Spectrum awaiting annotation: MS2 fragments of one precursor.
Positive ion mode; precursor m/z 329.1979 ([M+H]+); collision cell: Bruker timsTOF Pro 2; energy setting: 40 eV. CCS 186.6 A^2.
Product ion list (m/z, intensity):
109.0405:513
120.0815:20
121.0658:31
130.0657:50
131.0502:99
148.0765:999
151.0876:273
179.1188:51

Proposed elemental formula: C18H24N4O2
Identify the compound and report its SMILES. Cc1c(C(=O)N(C)C2CCOC2c2cccnc2)cnn1C(C)C
